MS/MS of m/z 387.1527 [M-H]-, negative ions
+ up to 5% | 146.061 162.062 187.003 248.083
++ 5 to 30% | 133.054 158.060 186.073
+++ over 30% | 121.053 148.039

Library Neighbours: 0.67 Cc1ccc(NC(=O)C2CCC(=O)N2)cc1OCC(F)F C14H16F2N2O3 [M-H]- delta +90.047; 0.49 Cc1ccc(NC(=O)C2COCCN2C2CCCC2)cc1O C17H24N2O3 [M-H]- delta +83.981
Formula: C21H22F2N2O3
Fragments: 186.073 C9H10F2NO-; 158.060 C10H8NO-; 148.039 C8H6NO2-; 133.054 C8H7NO-; 121.053 C7H7NO-
Rdbe: 11
Groups: amide; benzene ring
Smiles: CC(=O)N1Cc2ccccc2CC1C(=O)Nc1ccc(C)c(OCC(F)F)c1
Instrument: Bruker timsTOF Pro 2
Collision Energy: 60 eV
Ccs: 216.4
